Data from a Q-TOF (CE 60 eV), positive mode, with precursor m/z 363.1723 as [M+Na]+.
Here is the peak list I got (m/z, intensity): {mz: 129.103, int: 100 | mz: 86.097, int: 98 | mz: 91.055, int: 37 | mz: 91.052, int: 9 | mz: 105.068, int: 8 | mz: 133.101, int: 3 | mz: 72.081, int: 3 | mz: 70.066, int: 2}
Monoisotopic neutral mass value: 340.1821. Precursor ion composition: C17H28N2NaO3S+. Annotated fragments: 129.103 C6H13N2O+; 86.097 C5H12N+. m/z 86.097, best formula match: C5H12N+. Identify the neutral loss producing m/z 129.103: C11H15NaO2S. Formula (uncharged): C17H28N2O3S. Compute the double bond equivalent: 5. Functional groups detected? urea; benzene ring. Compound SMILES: CCN(C(=O)NCC(C)(C)c1ccccc1)C(C)CS(C)(=O)=O.
